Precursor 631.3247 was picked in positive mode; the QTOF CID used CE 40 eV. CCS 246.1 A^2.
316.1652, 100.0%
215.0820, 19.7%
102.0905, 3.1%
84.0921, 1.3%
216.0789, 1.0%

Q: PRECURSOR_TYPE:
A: [2M+H]+
Q: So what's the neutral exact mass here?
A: 315.1583
Q: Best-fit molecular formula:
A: C17H21N3O3
Q: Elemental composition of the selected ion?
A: C34H43N6O6+
Q: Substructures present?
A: amide, alcohol, methoxy, benzene ring, pyrrolidine, imidazole
Q: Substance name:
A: {1-[2-(3-methoxyphenyl)-5-methyl-1H-imidazole-4-carbonyl]pyrrolidin-3-yl}methanol
Q: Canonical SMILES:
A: COc1cccc(-c2nc(C(=O)N3CCC(CO)C3)c(C)[nH]2)c1
